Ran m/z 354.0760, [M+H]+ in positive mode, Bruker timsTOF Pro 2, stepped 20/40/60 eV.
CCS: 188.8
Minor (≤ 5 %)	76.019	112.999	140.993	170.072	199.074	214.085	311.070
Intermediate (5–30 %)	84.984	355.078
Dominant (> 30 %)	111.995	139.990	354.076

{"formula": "C17H12ClN5O2", "rdbe": "14", "groups": "benzene ring; pyridine; imidazole; aryl chloride", "smiles": "Cc1c[nH]c(=O)n1-c1cccc(-c2noc(-c3ccncc3Cl)n2)c1"}
